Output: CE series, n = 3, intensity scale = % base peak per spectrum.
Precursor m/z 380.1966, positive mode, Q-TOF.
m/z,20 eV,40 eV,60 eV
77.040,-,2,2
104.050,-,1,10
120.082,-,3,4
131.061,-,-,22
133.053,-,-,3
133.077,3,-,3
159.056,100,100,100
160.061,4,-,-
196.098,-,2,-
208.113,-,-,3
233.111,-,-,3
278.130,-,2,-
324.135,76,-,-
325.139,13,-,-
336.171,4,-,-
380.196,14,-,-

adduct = [M+H]+
formula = C22H25N3O3
smiles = Cc1ccn2ncc(C(=O)NC(Cc3ccccc3)C(=O)OC(C)(C)C)c2c1
name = tert-butyl (2S)-2-({5-methylpyrazolo[1,5-a]pyridin-3-yl}formamido)-3-phenylpropanoate
